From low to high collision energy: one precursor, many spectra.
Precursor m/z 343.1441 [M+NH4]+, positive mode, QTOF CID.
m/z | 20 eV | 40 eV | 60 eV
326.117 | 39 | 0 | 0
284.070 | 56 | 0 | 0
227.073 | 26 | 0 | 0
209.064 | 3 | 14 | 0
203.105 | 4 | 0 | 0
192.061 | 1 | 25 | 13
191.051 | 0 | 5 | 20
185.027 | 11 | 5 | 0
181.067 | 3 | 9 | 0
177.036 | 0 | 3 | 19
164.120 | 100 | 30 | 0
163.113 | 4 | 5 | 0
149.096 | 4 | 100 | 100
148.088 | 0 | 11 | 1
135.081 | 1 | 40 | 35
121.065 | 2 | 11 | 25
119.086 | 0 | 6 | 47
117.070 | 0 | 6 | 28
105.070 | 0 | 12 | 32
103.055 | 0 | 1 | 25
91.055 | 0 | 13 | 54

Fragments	326.117 C14H20N3O4S+; 284.070 C11H14N3O4S+; 227.073 C11H15O3S+; 209.064 C11H13O2S+; 191.051 C11H11OS+; 185.027 C8H9O3S+; 177.036 C10H9OS+; 149.096 C10H13O+
Formula	C14H19N3O4S
Smiles	COc1cc(C(C)C)c(S(=O)(=O)Nc2nonc2C)cc1C
Name	4-methoxy-5-methyl-N-(4-methyl-1,2,5-oxadiazol-3-yl)-2-(propan-2-yl)benzene-1-sulfonamide
